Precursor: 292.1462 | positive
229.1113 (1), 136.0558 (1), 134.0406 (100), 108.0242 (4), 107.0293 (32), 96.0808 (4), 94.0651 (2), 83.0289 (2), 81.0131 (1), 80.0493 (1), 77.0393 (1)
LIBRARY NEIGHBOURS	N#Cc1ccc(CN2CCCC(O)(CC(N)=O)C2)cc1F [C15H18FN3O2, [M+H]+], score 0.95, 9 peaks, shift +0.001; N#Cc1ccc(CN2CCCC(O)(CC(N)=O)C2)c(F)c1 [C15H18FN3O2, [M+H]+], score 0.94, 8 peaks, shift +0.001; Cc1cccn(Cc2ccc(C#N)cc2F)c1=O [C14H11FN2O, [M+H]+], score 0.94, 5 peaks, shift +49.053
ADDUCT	[M+H]+
CANDIDATE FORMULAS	C10H21F4N3S (-1.1 ppm), C15H18FN3O2 (+2.1 ppm), C13H23FNO3P (-3.6 ppm); 18 CHNOPSFCl formulas within 10 ppm
FORMULA	C15H18FN3O2
FRAGMENTS	134.0406 C8H5FN+, 107.0293 C7H4F+, 96.0808 C6H10N+
SMILES	N#Cc1ccc(F)cc1CN1CCCC(O)(CC(N)=O)C1
INSTRUMENT	Bruker timsTOF Pro 2
COLLISION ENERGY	60 eV
CCS	163.0
